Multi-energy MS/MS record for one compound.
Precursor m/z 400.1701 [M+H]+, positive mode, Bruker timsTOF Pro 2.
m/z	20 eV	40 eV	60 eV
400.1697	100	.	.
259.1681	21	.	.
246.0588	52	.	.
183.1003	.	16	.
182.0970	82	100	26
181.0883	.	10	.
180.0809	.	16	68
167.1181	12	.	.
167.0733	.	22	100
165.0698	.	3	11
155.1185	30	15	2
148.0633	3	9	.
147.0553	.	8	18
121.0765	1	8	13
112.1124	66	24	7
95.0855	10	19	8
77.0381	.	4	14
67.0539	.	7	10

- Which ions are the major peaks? 246.0588 C13H12NO2S+, 167.1181 C9H15N2O+, 155.1185 C8H15N2O+, 147.0553 C8H7N2O+, 121.0765 C7H9N2+, 112.1124 C7H14N+, 95.0855 C7H11+, 77.0381 C6H5+
- What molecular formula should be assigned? C21H25N3O3S
- In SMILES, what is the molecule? O=C(NCc1ccccc1NS(=O)(=O)c1ccccc1)N1CC(CC2CC2)C1
